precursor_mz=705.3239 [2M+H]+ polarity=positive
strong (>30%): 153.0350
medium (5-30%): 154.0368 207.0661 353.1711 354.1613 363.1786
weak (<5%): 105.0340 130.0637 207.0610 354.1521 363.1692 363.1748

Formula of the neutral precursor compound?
C21H21FN2O2
What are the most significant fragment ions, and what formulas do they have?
153.0350 C8H6FO2+; 130.0637 C9H8N+; 105.0340 C7H5O+
Annotated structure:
COc1ccc(F)cc1C(=O)N1CCC(c2c[nH]c3ccccc23)CC1
Which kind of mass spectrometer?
Bruker timsTOF Pro 2
Energy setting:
60 eV
Collision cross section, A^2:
280.2
